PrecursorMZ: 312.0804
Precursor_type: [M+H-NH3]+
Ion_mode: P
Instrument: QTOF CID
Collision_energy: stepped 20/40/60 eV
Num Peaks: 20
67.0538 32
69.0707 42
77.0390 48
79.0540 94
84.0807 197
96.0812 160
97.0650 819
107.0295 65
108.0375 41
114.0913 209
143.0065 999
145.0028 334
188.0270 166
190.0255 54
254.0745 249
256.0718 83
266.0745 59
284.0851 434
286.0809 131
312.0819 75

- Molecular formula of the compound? C15H18ClFN2O3
- Structure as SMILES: NC(=O)C1(CNC(=O)Cc2c(F)cccc2Cl)CCOCC1
